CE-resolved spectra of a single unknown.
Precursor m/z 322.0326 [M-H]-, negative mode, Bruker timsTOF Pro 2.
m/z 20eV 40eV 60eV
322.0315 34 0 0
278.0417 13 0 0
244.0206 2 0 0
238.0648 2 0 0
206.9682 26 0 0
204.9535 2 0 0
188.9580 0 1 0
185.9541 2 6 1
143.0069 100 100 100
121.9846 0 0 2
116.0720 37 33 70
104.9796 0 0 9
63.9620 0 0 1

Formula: C12H15ClFNO4S
Smiles: CCCN(CC(=O)O)S(=O)(=O)Cc1c(F)cccc1Cl
Name: 2-[N-propyl(2-chloro-6-fluorophenyl)methanesulfonamido]acetic acid
